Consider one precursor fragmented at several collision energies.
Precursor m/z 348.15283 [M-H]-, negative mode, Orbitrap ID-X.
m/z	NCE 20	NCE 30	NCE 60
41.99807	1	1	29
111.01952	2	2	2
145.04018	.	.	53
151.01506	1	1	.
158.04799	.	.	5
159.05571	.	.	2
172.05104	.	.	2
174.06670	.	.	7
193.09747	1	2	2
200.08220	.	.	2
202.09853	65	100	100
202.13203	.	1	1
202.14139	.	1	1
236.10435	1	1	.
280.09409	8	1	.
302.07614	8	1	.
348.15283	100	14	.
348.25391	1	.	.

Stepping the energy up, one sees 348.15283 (C18H20F2N3O2-) lose its lead to 202.09853 (C11H12N3O-).
FORMULA: C18H21F2N3O2
SMILES: CCN(Cc1nc2ccccc2c(=O)[nH]1)C(=O)C1CCC(F)(F)CC1
